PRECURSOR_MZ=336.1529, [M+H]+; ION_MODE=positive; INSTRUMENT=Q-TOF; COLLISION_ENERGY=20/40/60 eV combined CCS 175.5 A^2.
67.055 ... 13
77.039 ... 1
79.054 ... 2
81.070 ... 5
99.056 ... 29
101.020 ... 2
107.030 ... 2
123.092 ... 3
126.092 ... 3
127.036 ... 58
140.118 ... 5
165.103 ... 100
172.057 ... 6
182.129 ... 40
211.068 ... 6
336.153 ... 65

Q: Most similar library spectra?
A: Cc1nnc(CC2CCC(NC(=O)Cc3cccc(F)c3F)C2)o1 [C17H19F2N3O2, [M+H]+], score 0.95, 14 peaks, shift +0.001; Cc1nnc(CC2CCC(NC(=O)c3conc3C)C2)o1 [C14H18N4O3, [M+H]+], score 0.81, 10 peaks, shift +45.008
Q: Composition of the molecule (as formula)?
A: C17H19F2N3O2
Q: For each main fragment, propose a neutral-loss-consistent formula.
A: 182.129 C9H16N3O+; 172.057 C8H8F2NO+; 165.103 C9H13N2O+; 140.118 C7H14N3+; 127.036 C7H5F2+; 99.056 C4H7N2O+; 81.070 C6H9+; 67.055 C5H7+
Q: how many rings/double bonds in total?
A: 9
Q: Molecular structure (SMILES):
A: C1C(Cc2nnc(C)o2)CCC1NC(=O)Cc1c(F)cccc1F
